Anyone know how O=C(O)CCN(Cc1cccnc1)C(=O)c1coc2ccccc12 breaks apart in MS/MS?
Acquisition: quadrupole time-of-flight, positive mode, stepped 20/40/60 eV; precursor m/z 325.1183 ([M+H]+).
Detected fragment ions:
strong (>30%): 145.0295 [C9H5O2+]
medium (5-30%): 89.0393 [C7H5+] 92.0503 [C6H6N+] 179.1302 210.0921 325.1188 [C18H17N2O4+]
weak (<5%): 94.0657 [C6H8N+] 117.0345 [C8H5O+] 121.0771 [C7H9N2+] 236.0710 [C15H10NO2+] 265.0978 [C16H13N2O2+] 307.1091 [C18H15N2O3+]
CCS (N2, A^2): 177.7
